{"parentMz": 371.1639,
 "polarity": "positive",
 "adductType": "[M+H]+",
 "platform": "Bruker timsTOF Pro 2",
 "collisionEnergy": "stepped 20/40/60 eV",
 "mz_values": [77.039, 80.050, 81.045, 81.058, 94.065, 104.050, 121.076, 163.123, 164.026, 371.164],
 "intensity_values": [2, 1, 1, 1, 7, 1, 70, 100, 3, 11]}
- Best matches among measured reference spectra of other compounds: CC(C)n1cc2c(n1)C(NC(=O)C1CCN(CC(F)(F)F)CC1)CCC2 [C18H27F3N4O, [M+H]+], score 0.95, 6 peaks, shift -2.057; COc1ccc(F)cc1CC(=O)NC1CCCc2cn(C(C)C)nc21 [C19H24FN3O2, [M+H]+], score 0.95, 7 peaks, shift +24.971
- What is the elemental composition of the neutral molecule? C20H23ClN4O
- Assigned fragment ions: 164.026 C9H7ClN+, 163.123 C10H15N2+, 121.076 C7H9N2+, 94.065 C6H8N+
- How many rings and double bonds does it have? 11
- Give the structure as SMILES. CC(C)n1cc2c(n1)C(NC(=O)Cc1c[nH]c3cccc(Cl)c13)CCC2
- Compound: 2-(4-chloro-1H-indol-3-yl)-N-[2-(propan-2-yl)-4,5,6,7-tetrahydro-2H-indazol-7-yl]acetamide
